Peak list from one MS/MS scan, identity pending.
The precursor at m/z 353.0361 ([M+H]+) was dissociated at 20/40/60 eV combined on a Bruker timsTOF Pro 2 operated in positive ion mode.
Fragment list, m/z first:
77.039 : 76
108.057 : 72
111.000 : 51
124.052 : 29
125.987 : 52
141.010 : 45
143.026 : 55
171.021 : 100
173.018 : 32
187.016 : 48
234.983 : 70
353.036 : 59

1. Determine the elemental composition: C15H13ClN2O4S
2. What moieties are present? methoxy; benzene ring; imidazole; aryl chloride
3. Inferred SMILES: COc1cc(S(=O)(=O)n2cnc3ccccc32)c(OC)cc1Cl
